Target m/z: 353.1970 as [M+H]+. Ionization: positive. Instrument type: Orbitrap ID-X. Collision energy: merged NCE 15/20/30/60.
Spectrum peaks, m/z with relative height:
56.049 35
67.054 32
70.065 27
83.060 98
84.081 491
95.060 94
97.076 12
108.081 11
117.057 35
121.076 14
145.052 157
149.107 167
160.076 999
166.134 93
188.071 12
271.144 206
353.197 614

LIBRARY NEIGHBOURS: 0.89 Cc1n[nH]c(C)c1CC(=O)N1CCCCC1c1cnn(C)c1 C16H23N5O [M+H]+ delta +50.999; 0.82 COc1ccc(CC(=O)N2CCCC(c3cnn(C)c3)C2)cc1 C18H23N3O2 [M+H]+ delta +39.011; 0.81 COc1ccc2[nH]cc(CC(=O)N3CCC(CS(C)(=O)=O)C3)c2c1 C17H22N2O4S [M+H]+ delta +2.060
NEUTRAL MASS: 352.1899
FORMULA: C20H24N4O2
FRAGMENTS: 271.144 C16H19N2O2+, 160.076 C10H10NO+, 149.107 C9H13N2+, 145.052 C9H7NO+, 84.081 C5H10N+
DIAGNOSTIC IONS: 84.081 = tetrahydropyridinium (piperidine type)
SMILES: COc1ccc2[nH]cc(CC(=O)N3CCCCC3c3ccnn3C)c2c1
